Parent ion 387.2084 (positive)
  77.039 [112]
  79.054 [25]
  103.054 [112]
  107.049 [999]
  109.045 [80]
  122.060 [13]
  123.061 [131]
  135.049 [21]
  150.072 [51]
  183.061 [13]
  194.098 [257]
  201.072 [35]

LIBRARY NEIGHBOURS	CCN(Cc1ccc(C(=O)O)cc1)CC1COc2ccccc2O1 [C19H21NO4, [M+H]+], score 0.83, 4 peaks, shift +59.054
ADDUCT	[M+H]+
CANDIDATE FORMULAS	C22H27FN2O3 (+1.4 ppm), C20H24F2N6 (-5.0 ppm), C12H31ClN8O2S (+8.3 ppm); 74 CHNOPSFCl formulas within 10 ppm
FORMULA	C22H27FN2O3
FRAGMENTS	194.098 C11H13FNO+, 107.049 C7H7O+, 103.054 C8H7+
DIAGNOSTIC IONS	109.045 = fluorobenzyl; 107.049 = hydroxybenzyl; 77.039 = phenyl
SMILES	CC(C)Oc1ccc(CNC(=O)C(c2ccccc2F)N2CCOCC2)cc1
INSTRUMENT	Bruker timsTOF Pro 2
COLLISION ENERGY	60 eV
CCS	199.2
